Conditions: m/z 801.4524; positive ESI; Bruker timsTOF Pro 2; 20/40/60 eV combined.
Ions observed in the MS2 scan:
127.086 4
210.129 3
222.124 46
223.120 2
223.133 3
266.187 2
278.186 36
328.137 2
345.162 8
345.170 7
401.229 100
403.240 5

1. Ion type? [2M+H]+
2. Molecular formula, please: C20H28N6O3
3. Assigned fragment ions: 401.229 C20H29N6O3+, 278.186 C15H24N3O2+, 222.124 C11H16N3O2+, 127.086 C6H11N2O+
4. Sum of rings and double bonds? 10
5. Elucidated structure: COCCn1cc(C2C(CNC(=O)c3ccnnc3)CC(=O)N2C(C)(C)C)cn1
